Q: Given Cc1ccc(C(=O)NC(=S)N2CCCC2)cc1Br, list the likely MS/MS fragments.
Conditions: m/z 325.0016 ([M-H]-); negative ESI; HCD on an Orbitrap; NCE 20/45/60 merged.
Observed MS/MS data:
{57.975, 42} {78.918, 100} {228.930, 9} {324.999, 89}
